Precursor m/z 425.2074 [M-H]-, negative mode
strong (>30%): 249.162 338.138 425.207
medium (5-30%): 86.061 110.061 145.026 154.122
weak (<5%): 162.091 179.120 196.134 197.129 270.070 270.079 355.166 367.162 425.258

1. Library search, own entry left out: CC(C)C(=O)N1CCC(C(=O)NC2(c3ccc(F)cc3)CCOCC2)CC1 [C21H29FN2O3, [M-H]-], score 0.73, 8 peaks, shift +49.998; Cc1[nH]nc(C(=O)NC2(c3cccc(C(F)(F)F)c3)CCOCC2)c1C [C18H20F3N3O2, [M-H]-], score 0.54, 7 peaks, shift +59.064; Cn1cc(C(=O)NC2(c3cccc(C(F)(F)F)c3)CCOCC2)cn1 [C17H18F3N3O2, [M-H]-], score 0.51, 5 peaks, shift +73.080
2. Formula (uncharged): C22H29F3N2O3
3. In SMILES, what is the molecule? CC(C)C(=O)N1CCC(C(=O)NC2(c3cccc(C(F)(F)F)c3)CCOCC2)CC1
4. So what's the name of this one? 1-(2-methylpropanoyl)-N-{4-[3-(trifluoromethyl)phenyl]oxan-4-yl}piperidine-4-carboxamide
5. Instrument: Bruker timsTOF Pro 2
6. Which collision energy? 40 eV
7. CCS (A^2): 202.8
